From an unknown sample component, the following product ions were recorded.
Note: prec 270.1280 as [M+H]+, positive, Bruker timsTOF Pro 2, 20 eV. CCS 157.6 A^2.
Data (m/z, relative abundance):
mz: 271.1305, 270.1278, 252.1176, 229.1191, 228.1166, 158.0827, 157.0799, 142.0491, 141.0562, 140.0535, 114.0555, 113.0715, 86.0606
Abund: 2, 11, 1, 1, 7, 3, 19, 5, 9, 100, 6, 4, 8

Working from [M+H]+: M = 270.1280 - 1.0073 = 269.1207 Da.
10 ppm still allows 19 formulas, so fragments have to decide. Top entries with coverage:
C9H20FN3O3S -0.8 ppm, 23%
C12H19N3O2S +3.4 ppm, 84%
C10H21FNO4P +5.6 ppm, 31%
C9H17F2N3O4 +7.5 ppm, 21%
m/z 140.0535: C7H10NS+ (C12H19N3O2S); unassigned (C10H21FNO4P).
Selected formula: C12H19N3O2S (error +3.4 ppm, RDBE 5).
The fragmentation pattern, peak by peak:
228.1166 C10H18N3OS+, loss of ketene (C2H2O)
157.0799 C7H13N2S+, loss of C5H7NO2
140.0535 C7H10NS+, loss of C5H10N2O2
114.0555 C5H8NO2+, loss of C7H12N2S
113.0715 C5H9N2O+, loss of C7H11NOS
86.0606 C4H8NO+, loss of C8H12N2OS
The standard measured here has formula C12H19N3O2S and structure CCc1csc(C(C)NC(=O)C(C)NC(C)=O)n1.
